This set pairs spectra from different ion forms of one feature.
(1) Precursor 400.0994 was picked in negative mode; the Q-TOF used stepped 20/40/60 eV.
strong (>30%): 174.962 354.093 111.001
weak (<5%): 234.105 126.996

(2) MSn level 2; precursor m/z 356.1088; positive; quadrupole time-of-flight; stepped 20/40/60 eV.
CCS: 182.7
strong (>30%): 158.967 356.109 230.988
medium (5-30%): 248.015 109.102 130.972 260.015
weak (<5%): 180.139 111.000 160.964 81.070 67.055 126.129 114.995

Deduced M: 355.1012 from 400.0994 as [M+HCOO]-; 355.1015 from 356.1088 as [M+H]+.
Q: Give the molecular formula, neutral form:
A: C17H22ClNO3S
Q: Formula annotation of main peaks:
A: from the [M+HCOO]- precursor, 354.093 C17H21ClNO3S-, 174.962 C6H4ClO2S-, 111.001 C6H4Cl-
Q: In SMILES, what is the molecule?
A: c1(S(=O)(=O)CCC(=O)NCCC2=CCCCC2)ccc(Cl)cc1
